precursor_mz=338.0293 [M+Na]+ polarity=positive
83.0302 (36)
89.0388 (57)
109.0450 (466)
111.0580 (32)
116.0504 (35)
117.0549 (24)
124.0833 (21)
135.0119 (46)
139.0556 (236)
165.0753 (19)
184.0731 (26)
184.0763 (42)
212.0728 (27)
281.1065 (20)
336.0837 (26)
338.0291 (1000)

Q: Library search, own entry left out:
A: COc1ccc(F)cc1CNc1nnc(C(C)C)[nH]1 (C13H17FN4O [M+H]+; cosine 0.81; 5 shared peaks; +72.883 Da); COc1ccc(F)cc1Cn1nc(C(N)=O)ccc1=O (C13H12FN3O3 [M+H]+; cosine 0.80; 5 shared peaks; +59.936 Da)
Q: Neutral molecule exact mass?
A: 315.0399
Q: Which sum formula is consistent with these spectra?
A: C13H14FNO3S2
Q: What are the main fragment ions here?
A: 139.0556 C8H8FO+; 109.0450 C7H6F+; 89.0388 C7H5+; 83.0302 C5H4F+
Q: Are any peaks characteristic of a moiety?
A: 109.0450 = fluorobenzyl
Q: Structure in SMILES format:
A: COc1ccc(F)cc1CS(=O)(=O)Cc1csc(C)n1
Q: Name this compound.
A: 4-{[(5-fluoro-2-methoxyphenyl)methanesulfonyl]methyl}-2-methyl-1,3-thiazole
Q: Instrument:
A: Bruker timsTOF Pro 2
Q: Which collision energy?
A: stepped 20/40/60 eV
Q: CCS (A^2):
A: 173.8
